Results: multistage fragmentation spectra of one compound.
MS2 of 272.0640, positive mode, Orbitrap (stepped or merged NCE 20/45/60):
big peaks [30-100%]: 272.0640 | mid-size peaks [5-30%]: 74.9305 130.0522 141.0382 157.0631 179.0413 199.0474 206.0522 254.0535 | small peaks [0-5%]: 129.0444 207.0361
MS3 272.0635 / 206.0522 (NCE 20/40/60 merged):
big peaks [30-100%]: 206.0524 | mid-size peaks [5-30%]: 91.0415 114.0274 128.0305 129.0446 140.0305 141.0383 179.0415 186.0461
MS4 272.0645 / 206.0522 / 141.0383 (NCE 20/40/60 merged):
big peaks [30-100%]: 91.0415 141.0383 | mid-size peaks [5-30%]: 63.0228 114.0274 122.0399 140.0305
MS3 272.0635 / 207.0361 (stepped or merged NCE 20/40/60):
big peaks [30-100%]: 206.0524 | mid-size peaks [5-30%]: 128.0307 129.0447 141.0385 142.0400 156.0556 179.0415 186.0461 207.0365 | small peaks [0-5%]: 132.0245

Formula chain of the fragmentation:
C11H9F3N3O2+, minus CH3FO2 gives C10H6F2N3+
- So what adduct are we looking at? [M+H]+
- Write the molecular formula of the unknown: C11H8F3N3O2
- Molecular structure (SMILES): O=C(O)c1cc2nc(C3CC3)cc(C(F)(F)F)n2n1
